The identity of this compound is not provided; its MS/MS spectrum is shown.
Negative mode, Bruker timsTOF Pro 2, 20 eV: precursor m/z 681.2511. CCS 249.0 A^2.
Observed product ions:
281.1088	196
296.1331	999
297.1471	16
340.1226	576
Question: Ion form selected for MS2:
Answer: [2M-H]-
Question: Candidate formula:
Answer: C16H23NO5S
Question: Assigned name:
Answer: 2-(4-methoxy-3-{[(2-methylcyclopentyl)methyl]sulfamoyl}phenyl)acetic acid
Question: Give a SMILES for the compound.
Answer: COc1ccc(CC(=O)O)cc1S(=O)(=O)NCC1CCCC1C
